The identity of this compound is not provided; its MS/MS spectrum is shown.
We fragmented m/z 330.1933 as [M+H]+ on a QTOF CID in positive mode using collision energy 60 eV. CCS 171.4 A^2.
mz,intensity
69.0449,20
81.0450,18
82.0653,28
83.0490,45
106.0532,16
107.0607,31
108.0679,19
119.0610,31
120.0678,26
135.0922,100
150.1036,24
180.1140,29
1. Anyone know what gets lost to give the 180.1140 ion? C8H10N2O
2. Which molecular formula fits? C17H23N5O2
3. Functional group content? amide, piperidine, imidazole
4. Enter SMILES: O=C(C1OCCC1Cn1ccnc1)N1CCC(c2ncc[nH]2)CC1
